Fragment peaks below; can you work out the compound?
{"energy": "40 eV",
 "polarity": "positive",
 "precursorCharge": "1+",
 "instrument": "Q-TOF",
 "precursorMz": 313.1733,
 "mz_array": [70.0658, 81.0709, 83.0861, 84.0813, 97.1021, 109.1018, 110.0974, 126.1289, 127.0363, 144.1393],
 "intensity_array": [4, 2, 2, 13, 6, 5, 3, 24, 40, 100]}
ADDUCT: [M+H]+
FORMULA: C16H22F2N2O2
SMILES: CC(CO)C1CCN(C(=O)NCc2cc(F)ccc2F)CC1
NAME: N-[(2,5-difluorophenyl)methyl]-4-(1-hydroxypropan-2-yl)piperidine-1-carboxamide
